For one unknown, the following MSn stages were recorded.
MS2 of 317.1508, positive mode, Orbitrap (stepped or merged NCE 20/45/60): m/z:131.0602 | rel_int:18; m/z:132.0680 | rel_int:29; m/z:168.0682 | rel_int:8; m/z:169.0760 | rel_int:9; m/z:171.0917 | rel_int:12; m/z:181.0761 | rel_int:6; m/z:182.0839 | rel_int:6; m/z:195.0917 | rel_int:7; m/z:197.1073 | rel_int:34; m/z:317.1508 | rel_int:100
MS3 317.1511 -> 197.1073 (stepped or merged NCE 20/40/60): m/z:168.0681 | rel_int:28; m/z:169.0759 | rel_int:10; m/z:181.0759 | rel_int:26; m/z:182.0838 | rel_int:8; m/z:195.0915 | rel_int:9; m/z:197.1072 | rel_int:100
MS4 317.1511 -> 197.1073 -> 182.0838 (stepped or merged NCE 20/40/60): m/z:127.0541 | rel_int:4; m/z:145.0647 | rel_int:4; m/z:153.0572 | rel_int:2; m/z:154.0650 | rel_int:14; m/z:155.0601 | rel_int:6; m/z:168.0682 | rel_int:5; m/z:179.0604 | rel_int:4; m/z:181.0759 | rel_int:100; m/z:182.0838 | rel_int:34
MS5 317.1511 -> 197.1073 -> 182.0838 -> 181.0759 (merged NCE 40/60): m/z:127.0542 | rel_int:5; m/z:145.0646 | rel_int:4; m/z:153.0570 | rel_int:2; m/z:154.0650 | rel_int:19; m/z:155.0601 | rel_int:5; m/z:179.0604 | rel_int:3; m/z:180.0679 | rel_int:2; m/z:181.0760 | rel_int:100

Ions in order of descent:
C18H17N6+ -(C5H4N4)-> C13H13N2+ -(CH3)-> C12H10N2+ -(H)-> C12H9N2+
1. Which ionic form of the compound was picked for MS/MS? [M+H]+
2. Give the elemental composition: C18H16N6
3. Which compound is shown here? 2-[4-(1,8-naphthyridin-2-yl)piperidin-1-yl]pyrimidine-4-carbonitrile
4. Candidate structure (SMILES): N#Cc1ccnc(N2CCC(c3ccc4cccnc4n3)CC2)n1
